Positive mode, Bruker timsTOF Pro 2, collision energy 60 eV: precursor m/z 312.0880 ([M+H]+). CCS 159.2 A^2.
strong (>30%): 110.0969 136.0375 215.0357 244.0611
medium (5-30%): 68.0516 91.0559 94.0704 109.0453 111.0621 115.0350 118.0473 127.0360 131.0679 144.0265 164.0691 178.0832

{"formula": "C12H16F3NO3S", "smiles": "O=C(C1CC1)N1CC2C(C(F)(F)F)(CCCS2(=O)=O)C1"}
